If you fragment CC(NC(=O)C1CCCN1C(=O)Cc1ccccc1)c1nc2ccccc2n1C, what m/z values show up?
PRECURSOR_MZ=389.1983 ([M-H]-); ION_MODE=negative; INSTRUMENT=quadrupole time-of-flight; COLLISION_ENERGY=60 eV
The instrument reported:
102.0352 : 8 C7H4N-; 117.0363 : 3 C8H5O-; 131.0625 : 100 C8H7N2-; 137.0732 : 4 C7H9N2O-; 139.0870 : 6 C7H11N2O-
CCS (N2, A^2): 196.9
